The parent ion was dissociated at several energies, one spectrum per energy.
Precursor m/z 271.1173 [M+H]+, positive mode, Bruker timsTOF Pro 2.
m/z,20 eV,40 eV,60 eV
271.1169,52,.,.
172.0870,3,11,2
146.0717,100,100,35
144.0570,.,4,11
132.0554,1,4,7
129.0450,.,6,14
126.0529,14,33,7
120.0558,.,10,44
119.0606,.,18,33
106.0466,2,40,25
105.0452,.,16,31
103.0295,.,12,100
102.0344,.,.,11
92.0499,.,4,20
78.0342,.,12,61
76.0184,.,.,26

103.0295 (C6H3N2+) becomes the base peak at high energy, while 146.0717 (C8H8N3+) holds that role at low energy.
For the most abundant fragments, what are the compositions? 172.0870 C10H10N3+; 146.0717 C8H8N3+; 144.0570 C8H6N3+; 129.0450 C8H5N2+; 126.0529 C4H7F3N+; 120.0558 C6H6N3+; 119.0606 C7H7N2+; 106.0466 C4H6F2N+
What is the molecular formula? C12H13F3N4
Annotation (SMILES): N#Cc1cccnc1N1CCN(CC(F)(F)F)CC1
Identify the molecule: 2-[4-(2,2,2-trifluoroethyl)piperazin-1-yl]pyridine-3-carbonitrile
